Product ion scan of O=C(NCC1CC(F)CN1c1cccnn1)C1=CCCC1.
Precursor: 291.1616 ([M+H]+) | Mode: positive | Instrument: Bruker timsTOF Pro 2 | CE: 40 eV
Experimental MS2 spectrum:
# mass  Relative intensity  assignment
95.050  1.00  C6H7O+
180.094  0.73  C9H11FN3+
160.087  0.44  C9H10N3+
67.055  0.08  C5H7+
82.065  0.04  C5H8N+
132.056  0.03  C7H6N3+
80.050  0.03  C5H6N+
65.039  0.03
CCS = 167.1
